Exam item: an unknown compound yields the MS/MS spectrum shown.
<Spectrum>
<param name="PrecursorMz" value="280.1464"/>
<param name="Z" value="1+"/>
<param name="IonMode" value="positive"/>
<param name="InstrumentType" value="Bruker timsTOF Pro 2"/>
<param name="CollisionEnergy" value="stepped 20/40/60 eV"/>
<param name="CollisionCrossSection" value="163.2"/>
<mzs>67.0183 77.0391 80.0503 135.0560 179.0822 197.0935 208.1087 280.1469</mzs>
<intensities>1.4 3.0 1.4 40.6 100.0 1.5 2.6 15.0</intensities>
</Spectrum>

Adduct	[M+H]+
Formula	C14H18FN3O2
Groups	amide, pyrazole
Name	rac-1-[(5R,7S)-5,7-dimethyl-1H,4H,5H,7H-pyrano[3,4-c]pyrazole-3-carbonyl]-5-fluoro-1,2,3,6-tetrahydropyridine
Smiles	CC1Cc2c(C(=O)N3CCC=C(F)C3)n[nH]c2C(C)O1
